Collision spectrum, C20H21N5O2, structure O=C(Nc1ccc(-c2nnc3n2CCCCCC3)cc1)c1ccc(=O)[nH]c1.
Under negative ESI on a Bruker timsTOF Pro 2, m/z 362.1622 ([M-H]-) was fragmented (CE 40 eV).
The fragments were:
362.1626: 51.6 | 344.1527: 3.0 | 319.1578: 73.7 | 267.1253: 37.0 | 241.1461: 4.0 | 238.0619: 2.2 | 211.0614: 3.5 | 211.0511: 3.1 | 198.0548: 6.9 | 195.0561: 4.4 | 94.0305: 100.0
